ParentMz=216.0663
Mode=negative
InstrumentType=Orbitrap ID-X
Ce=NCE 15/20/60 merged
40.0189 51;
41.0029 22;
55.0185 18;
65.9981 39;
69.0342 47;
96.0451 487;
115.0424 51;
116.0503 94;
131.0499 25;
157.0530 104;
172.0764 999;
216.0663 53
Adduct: [M-H]-
Candidate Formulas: C12H11NO3 (-1.5 ppm), C6H12N5O2P (+3.3 ppm), C7H11F4NO2 (+4.5 ppm); 5 CHNOPSFCl formulas within 5 ppm
Formula: C12H11NO3
Groups: carboxylic acid; benzene ring
Smiles: CCc1onc(-c2ccccc2)c1C(=O)O
